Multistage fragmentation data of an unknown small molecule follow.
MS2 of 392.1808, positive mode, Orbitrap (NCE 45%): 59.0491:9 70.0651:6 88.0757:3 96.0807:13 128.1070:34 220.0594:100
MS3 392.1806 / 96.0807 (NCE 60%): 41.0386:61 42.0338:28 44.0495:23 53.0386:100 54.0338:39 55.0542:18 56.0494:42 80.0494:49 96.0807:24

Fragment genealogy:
C20H27FN3O2S+, minus C14H17FN2O2S gives C6H10N+
ADDUCT: [M+H]+
FORMULA: C20H26FN3O2S
SMILES: COCCN1CCC(NC(=O)C(C)(C)c2csc(-c3ccccc3F)n2)C1
